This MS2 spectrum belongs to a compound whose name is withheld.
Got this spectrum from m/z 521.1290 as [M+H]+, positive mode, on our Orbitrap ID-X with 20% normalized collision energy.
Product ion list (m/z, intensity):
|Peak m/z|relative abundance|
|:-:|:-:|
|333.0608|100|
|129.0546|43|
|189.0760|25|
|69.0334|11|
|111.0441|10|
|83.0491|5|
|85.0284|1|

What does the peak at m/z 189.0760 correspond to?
C8H13O5+
Based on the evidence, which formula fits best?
C24H24O13
What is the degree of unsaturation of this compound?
13
Which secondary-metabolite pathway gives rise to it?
Shikimates and Phenylpropanoids / Flavonoids / Flavonols
Which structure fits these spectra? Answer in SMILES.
COc1c(O)cc(-c2oc3cc(O)cc(O)c3c(=O)c2OC2OC(C)C(OC(C)=O)C(O)C2O)cc1O
List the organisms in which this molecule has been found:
Syzygium cumini
